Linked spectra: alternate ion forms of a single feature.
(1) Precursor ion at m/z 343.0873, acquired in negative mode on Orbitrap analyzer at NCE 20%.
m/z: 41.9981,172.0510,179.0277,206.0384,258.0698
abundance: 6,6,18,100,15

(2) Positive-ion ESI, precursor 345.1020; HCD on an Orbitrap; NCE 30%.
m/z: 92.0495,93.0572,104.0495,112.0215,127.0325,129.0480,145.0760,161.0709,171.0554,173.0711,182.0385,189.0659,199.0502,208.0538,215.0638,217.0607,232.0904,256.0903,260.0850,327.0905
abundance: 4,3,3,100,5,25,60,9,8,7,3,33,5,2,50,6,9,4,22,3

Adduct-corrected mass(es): 344.0946 from 343.0873 as [M-H]-; 344.0947 from 345.1020 as [M+H]+.
Formula: C16H16N4O3S
Fragments: from the [M-H]- precursor, 258.0698 C13H12N3OS-; 206.0384 C9H8N3OS-; 179.0277 C8H7N2OS-; 172.0510 C9H6N3O-; 41.9981 CNO-
Smiles: Cc1csc(CNC(=O)C2CC(C(=O)O)=NN2c2ccccc2)n1
Name: 5-{[(4-methyl-1,3-thiazol-2-yl)methyl]carbamoyl}-1-phenyl-4,5-dihydro-1H-pyrazole-3-carboxylic acid
